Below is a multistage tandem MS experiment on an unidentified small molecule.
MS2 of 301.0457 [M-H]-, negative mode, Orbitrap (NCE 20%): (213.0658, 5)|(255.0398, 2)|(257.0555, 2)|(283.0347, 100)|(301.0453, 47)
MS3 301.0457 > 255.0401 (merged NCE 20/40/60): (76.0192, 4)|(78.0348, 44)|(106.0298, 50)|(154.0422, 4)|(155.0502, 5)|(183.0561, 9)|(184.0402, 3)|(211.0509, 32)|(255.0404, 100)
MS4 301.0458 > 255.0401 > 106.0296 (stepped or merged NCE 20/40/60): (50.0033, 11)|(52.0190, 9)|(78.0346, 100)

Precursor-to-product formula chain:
C14H9N2O6- -(CH2O2)-> C13H7N2O4- -(C7H3NO3)-> C6H4NO-
Molecular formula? C14H10N2O6. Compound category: Organoheterocyclic compounds > Azobenzenes. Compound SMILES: O=C(O)c1cc(N=Nc2ccc(O)c(C(=O)O)c2)ccc1O. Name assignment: Olsalazine.
